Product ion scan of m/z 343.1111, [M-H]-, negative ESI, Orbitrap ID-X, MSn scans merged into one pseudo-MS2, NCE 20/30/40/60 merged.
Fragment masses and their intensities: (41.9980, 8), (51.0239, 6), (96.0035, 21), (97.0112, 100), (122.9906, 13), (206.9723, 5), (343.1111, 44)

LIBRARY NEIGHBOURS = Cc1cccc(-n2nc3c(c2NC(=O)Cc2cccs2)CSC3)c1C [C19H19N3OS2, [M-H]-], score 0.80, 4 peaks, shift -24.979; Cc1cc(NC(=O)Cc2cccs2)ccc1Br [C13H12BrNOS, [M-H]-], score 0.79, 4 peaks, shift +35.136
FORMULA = C18H20N2O3S
PRECURSOR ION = C18H19N2O3S-
DIAGNOSTIC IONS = 41.9980 = cyanate
GROUPS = amide; lactam; methoxy; benzene ring; thiophene
SMILES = COc1ccc(N2CC(CNC(=O)Cc3cccs3)CC2=O)cc1
